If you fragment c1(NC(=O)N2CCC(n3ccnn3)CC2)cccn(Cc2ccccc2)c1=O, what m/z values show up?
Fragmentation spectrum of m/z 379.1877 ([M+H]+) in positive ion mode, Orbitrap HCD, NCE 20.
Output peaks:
big peaks (> 30 %)	153.113, 227.081
mid-size peaks (5–30 %)	84.081, 91.054
